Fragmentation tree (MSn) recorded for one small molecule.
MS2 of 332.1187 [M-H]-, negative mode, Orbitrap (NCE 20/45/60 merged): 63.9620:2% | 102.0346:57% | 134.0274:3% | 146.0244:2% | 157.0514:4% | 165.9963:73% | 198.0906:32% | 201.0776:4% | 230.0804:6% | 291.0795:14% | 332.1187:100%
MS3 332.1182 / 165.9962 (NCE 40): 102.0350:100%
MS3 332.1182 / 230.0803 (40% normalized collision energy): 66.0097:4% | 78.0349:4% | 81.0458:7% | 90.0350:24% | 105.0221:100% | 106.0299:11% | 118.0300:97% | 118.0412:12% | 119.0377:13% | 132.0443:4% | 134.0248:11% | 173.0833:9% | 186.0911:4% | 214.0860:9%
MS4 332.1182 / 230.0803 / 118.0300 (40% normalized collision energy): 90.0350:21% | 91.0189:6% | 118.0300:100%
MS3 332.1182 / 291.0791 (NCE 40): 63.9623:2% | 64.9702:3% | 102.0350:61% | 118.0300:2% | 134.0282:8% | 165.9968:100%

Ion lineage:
C15H18N5O2S-, minus C8H14N4 gives C7H4NO2S-
C15H18N5O2S-, minus C3H5 gives C12H13N5O2S-
{"formula": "C15H19N5O2S", "smiles": "C=CCNc1n[nH]c(-c2cccc(S(=O)(=O)N3CCCC3)c2)n1"}
